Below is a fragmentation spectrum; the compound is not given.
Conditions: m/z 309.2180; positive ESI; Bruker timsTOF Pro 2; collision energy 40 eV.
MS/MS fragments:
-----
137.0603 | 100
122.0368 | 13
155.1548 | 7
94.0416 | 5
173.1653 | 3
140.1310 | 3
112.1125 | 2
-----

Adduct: [M+H]+
Neutral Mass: 308.2100
Formula: C17H28N2O3
Rdbe: 5
Groups: phenol, alcohol, methoxy, tertiary amine, benzene ring, piperazine
Smiles: COc1cc(CN2CCN(CC(C)(C)O)CC2C)ccc1O
